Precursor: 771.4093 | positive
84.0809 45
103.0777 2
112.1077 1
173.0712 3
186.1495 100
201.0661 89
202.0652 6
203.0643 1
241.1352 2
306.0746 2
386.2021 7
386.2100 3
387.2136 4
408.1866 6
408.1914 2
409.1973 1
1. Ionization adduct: [2M+H]+
2. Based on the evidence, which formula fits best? C21H27N3O4
3. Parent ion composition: C42H55N6O8+
4. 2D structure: O=C(CCc1nc2ccccc2c(=O)[nH]1)N1CCC(OCC2CCCO2)CC1
5. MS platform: Bruker timsTOF Pro 2
6. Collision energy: 60 eV
7. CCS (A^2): 270.3
